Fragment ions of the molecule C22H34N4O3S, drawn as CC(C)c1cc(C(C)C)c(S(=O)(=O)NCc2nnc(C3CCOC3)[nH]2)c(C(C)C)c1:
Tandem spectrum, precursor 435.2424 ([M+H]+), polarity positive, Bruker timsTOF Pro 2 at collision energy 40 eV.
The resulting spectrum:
strong (>30%): 91.0542 105.0702 119.0859 133.1016 149.0422 152.0822 175.1486 189.0738 203.1799 231.0548 232.1282 249.1312 267.1418
medium (5-30%): 137.0423 161.0428 161.1330
CCS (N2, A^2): 215.1
